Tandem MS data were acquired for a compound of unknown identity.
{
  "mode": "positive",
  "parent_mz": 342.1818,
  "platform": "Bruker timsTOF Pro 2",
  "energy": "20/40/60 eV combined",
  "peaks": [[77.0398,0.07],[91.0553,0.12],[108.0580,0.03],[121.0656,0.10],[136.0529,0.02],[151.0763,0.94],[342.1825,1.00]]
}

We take [M+H]+, so the intact neutral weighs 342.1818 - 1.0073 = 341.1745 Da.
Searched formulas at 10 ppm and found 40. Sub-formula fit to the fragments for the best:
C12H23N9OS -0.3 ppm, 100%
C16H24FN3O4 -1.6 ppm, 100%
C19H23N3O3 +1.7 ppm, 100%
C9H21F2N9O3 +2.9 ppm, 100%
C17H28NO4P -3.1 ppm, 100%
Rather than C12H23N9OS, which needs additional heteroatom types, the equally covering C19H23N3O3 is selected (+1.7 ppm, RDBE 10).
Which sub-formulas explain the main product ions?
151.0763 C9H11O2+, loss of C10H13N3O
121.0656 C8H9O+, loss of C11H15N3O2
91.0553 C7H7+, loss of C12H17N3O3; benzyl/tropylium
77.0398 C6H5+, loss of C13H19N3O3; phenyl
For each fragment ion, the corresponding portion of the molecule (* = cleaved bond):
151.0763 *Cc1cc(OC)cc(OC)c1
The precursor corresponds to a C19H23N3O3 species with structure c1ncccc1C(=O)NC1CCN(Cc2cc(OC)cc(OC)c2)C1.
